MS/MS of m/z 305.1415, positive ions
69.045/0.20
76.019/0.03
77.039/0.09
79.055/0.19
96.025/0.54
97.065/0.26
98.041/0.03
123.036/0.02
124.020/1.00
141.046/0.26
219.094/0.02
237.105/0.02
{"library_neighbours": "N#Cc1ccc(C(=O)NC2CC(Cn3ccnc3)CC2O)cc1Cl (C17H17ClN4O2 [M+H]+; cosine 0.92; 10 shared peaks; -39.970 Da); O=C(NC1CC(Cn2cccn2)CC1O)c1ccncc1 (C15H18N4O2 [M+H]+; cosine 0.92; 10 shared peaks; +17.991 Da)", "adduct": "[M+H]+", "formula": "C15H17FN4O2", "precursor_ion": "C15H18FN4O2+", "smiles": "O=C(NC1CC(Cn2ccnc2)CC1O)c1cncc(F)c1", "name": "rac-5-fluoro-N-[(1R,2R)-2-hydroxy-4-[(1H-imidazol-1-yl)methyl]cyclopentyl]pyridine-3-carboxamide", "instrument": "Bruker timsTOF Pro 2", "collision_energy": "40 eV", "ccs": "176.4"}
